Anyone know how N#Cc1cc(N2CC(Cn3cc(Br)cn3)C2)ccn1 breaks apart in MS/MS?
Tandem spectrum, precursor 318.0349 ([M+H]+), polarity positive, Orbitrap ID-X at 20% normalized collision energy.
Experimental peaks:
weak, 0-5%: [132.0555 [C7H6N3+],198.9863 [C7H8BrN2+]]
medium, 5-30%: [172.0867 [C10H10N3+]]
strong, 30-100%: [318.0345 [C13H13BrN5+]]
